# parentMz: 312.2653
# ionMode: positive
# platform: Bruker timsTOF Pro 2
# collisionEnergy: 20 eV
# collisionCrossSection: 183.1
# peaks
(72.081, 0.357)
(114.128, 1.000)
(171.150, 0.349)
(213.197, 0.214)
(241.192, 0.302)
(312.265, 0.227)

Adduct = [M+H]+
Formula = C17H33N3O2
Smiles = CC(C)(C)CC(NC)C(=O)NC(C(=O)N1CCCC1)C(C)C
